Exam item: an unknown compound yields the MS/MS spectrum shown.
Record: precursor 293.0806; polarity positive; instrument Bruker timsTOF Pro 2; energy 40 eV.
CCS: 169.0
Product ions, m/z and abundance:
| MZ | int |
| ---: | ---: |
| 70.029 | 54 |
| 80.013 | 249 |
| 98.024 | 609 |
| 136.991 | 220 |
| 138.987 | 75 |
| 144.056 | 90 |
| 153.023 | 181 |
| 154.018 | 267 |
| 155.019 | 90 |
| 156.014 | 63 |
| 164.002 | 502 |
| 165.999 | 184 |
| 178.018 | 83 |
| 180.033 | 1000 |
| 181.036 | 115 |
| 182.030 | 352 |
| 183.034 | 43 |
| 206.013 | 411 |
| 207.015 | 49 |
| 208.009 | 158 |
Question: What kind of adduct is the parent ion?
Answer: [M+H]+
Question: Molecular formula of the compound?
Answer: C13H13ClN4O2
Question: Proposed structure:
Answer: CC(C)N1C(=O)CC(Nc2ncc(C#N)cc2Cl)C1=O
